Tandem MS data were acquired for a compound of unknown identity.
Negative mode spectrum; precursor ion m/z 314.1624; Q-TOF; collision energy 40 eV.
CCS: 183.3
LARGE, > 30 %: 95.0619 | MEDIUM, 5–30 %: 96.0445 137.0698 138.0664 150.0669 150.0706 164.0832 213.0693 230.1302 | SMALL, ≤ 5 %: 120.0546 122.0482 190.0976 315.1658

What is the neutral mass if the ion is [M-H]-? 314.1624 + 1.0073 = 315.1697 Da.
Mass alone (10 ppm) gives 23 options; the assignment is C16H21N5O2, error +0.5 ppm, RDBE 9.
Top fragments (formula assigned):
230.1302 C13H16N3O-, loss of C3H4N2O
190.0976 C10H12N3O-, loss of C6H8N2O
164.0832 C8H10N3O-, loss of C8H10N2O
150.0669 C7H8N3O-, loss of C9H12N2O
138.0664 C6H8N3O-, loss of C10H12N2O
95.0619 C5H7N2-, loss of C11H13N3O2
So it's Cc1noc(C23CCCC2CN(C(=O)c2n[nH]c(C)c2C)C3)n1, which fits C16H21N5O2.
No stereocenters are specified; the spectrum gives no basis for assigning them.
